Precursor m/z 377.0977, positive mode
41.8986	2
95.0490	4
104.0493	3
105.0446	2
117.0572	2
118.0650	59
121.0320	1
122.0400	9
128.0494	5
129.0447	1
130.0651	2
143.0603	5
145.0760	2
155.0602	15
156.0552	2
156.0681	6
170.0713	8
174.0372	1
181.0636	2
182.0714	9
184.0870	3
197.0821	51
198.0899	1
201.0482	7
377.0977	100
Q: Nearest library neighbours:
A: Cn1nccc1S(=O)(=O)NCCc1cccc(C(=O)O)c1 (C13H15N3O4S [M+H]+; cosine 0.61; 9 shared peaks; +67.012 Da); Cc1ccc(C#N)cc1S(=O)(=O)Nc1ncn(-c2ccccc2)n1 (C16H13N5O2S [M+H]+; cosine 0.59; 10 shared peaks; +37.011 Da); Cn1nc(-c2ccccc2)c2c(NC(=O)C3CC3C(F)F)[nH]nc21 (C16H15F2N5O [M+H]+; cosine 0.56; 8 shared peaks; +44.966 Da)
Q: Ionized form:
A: [M+H]+
Q: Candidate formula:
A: C19H13FN6S
Q: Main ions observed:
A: 155.0602 C10H7N2+; 143.0603 C9H7N2+; 128.0494 C9H6N+
Q: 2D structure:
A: Cc1c(-c2nn3c(-c4cccc(F)c4)nnc3s2)cnn1-c1ccccc1
Q: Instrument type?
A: Orbitrap ID-X
Q: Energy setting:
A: stepped or merged NCE 20/45/60
